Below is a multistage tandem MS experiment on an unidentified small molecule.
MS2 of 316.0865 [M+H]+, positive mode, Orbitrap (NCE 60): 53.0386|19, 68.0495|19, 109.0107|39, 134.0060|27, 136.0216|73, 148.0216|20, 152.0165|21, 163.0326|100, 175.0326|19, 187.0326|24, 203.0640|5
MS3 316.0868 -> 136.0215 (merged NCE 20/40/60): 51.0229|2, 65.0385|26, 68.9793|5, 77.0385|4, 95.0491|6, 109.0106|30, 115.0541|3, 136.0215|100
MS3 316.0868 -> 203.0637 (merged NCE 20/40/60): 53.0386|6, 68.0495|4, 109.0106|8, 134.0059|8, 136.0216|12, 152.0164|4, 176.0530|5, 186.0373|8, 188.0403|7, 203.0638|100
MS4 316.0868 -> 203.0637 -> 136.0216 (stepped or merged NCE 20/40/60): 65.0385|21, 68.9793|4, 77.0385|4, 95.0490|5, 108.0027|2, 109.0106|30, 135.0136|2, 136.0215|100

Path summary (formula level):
C14H14N5O2S+ -(C7H8N4O2)-> C7H6NS+
C14H14N5O2S+ -(C3H3N3O2)-> C11H11N2S+ -(C4H5N)-> C7H6NS+
Question: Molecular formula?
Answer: C14H13N5O2S
Question: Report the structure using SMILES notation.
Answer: O=C(O)c1cn(C2CCN(c3nc4ccccc4s3)C2)nn1
